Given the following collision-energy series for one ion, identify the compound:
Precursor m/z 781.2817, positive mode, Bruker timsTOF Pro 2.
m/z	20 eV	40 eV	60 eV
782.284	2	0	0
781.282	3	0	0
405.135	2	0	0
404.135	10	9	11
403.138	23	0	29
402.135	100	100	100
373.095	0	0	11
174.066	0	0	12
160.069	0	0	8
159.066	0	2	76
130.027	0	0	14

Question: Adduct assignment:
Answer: [2M+Na]+
Question: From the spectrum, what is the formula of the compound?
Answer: C19H25NO5S
Question: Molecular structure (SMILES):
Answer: CCOc1cc(S(=O)(=O)Nc2ccccc2OCC)c(OCC)cc1C
Question: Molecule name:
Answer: 2,5-diethoxy-N-(2-ethoxyphenyl)-4-methylbenzene-1-sulfonamide
